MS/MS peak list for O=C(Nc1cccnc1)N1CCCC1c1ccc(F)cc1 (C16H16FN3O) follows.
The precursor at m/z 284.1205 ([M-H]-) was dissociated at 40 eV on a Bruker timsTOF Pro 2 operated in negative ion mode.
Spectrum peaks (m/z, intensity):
95.031 <999>(C6H4F-) 119.025 <288>(C6H3N2O-) 134.041 <180>(C8H5FN-) 134.046 <33> 136.057 <198>(C8H7FN-) 160.055 <82>(C10H7FN-) 162.072 <204>(C10H9FN-)
